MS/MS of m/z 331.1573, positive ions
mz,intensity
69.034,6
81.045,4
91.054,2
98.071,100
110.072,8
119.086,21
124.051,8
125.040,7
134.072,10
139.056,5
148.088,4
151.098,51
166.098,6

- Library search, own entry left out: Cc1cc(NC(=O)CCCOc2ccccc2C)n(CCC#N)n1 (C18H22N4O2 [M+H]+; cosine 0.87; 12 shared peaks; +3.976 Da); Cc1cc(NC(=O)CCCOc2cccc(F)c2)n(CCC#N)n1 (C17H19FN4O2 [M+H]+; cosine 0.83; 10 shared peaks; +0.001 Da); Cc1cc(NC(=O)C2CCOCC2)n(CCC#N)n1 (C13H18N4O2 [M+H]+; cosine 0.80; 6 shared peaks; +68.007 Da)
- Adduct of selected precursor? [M+H]+
- Elemental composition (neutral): C17H19FN4O2
- Product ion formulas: 134.072 C7H8N3+; 119.086 C9H11+; 98.071 C4H8N3+
- Which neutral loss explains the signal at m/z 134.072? C10H12FNO2
- SMILES: Cc1cc(NC(=O)CCCOc2ccccc2F)n(CCC#N)n1
- Instrument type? Bruker timsTOF Pro 2
- CE: 40 eV
- Collision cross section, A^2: 176.8
